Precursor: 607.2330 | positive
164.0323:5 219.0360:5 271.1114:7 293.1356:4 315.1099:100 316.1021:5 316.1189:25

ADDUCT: [2M+Na]+
FORMULA: C15H17FN2O3
RDBE: 8
GROUPS: carboxylic acid, amide, pyridine, pyrrolidine
SMILES: Cc1ncc(C(=O)O)cc1C(=O)N1CC2CCC2(CF)C1
NAME: rac-5-[(1R,5R)-1-(fluoromethyl)-3-azabicyclo[3.2.0]heptane-3-carbonyl]-6-methylpyridine-3-carboxylic acid
INSTRUMENT: Bruker timsTOF Pro 2
COLLISION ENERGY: stepped 20/40/60 eV
